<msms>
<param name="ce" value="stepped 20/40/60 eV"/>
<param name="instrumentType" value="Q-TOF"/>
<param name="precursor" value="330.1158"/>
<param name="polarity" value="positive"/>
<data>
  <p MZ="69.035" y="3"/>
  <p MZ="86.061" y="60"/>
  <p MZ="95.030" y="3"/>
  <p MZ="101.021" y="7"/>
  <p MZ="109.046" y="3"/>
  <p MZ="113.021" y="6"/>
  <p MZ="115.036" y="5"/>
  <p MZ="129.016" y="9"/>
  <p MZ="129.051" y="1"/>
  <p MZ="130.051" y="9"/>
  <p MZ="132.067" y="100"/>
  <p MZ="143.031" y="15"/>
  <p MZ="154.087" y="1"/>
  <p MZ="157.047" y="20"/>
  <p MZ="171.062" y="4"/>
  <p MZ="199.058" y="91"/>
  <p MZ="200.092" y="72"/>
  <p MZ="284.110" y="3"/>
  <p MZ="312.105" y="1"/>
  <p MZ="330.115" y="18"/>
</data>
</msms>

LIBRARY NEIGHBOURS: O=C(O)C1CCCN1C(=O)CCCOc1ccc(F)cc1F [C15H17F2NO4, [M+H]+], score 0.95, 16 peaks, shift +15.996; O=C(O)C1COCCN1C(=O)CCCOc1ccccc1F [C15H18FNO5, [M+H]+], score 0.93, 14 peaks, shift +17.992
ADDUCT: [M+H]+
NEUTRAL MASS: 329.1075
FORMULA: C15H17F2NO5
SMILES: O=C(O)C1COCCN1C(=O)CCCOc1ccc(F)cc1F
